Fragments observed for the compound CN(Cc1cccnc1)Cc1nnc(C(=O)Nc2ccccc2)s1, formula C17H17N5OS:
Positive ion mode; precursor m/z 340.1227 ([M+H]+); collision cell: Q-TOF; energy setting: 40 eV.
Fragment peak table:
abundant (30-100%): m/z 92.050 [C6H6N+]	135.092 [C8H11N2+]
less abundant (5-30%): m/z 159.045
low abundance (0-5%): m/z 94.065 [C6H8N+]
Collision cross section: 179.3
